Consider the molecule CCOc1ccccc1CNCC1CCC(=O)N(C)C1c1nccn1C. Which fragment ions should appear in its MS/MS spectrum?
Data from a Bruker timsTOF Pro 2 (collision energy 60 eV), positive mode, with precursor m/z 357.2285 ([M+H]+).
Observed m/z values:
91.054	100 <C7H7+>
121.076	27 <C7H9N2+>
107.049	22 <C7H7O+>
135.092	14 <C8H11N2+>
135.081	13 <C9H11O+>
77.039	11 <C6H5+>
83.061	10 <C4H7N2+>
79.054	9 <C6H7+>
163.087	7 <C9H11N2O+>
107.086	7 <C8H11+>
115.054	5 <C9H7+>
65.039	5 <C5H5+>
